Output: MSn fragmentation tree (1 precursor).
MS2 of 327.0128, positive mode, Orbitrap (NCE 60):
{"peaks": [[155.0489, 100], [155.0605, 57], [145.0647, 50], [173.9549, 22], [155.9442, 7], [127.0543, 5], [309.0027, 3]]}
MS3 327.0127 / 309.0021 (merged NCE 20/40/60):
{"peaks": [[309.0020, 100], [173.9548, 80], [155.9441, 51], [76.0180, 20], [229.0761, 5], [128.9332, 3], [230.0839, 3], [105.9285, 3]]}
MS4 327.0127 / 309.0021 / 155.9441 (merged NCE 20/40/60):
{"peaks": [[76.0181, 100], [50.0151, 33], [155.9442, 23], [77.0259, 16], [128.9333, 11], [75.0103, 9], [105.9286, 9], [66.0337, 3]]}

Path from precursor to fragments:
C16H12BrN2O+, minus H2O gives C16H10BrN2+, minus C11H7N gives C5H3BrN+
Adduct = [M+H]+
Formula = C16H11BrN2O
Smiles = O=C(Nc1ccc(Br)cn1)c1ccc2ccccc2c1
